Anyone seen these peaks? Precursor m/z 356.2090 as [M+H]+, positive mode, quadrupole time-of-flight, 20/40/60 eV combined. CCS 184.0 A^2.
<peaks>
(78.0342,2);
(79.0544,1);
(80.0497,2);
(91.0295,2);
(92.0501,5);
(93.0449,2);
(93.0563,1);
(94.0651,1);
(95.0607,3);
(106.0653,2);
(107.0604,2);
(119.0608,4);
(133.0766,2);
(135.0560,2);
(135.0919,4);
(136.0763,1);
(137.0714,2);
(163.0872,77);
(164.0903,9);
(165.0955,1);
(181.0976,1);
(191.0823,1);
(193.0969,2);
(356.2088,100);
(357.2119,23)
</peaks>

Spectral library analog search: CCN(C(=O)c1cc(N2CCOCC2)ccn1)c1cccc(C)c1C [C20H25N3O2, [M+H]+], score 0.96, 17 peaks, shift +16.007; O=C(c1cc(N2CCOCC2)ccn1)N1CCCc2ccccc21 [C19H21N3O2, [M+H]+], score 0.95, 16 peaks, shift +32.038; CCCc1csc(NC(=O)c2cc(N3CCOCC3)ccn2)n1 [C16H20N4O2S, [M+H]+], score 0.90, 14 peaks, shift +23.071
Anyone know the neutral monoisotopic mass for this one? 355.2008
Molecular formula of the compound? C19H25N5O2
Molecular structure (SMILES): Cn1cc(CC2CCN(C(=O)c3cc(N4CCOCC4)ccn3)C2)cn1
